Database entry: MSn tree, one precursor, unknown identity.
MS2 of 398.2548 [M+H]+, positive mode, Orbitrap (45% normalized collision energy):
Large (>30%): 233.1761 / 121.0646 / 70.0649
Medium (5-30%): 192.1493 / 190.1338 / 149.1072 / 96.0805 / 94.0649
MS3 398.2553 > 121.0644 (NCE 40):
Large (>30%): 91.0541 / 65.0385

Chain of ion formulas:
C22H32N5O2+ -(C14H23N5O)-> C8H9O+
Formula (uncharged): C22H31N5O2. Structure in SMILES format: COc1ccccc1CNC(=O)CN1CCC(c2nc(C)n3c2CNCC3)CC1.
